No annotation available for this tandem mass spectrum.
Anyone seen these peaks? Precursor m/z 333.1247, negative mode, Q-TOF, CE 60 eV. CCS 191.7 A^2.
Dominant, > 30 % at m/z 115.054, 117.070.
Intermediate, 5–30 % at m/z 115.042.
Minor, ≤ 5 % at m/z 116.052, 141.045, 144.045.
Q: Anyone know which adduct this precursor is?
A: [M-H]-
Q: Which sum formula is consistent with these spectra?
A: C20H18N2O3
Q: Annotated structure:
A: N#CCc1cccc(C(=O)N2CC(C(=O)O)C(c3ccccc3)C2)c1
